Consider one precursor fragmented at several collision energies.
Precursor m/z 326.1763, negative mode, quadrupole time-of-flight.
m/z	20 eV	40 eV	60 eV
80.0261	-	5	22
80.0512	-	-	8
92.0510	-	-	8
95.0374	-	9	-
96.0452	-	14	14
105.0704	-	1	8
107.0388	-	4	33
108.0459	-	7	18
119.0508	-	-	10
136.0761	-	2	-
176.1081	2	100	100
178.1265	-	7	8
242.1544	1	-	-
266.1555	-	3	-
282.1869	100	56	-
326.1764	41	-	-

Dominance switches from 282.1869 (C19H24NO-) to 176.1081 (C11H14NO-) across the collision energy range.
1. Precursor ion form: [M-H]-
2. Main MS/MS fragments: 282.1869 C19H24NO-, 176.1081 C11H14NO-, 108.0459 C6H6NO-, 107.0388 C6H5NO-, 96.0452 C5H6NO-, 80.0261 C5H4O-
3. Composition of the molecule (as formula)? C20H25NO3
4. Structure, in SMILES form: CC(c1ccccc1)C1CCCCCN1Cc1cc(C(=O)O)co1
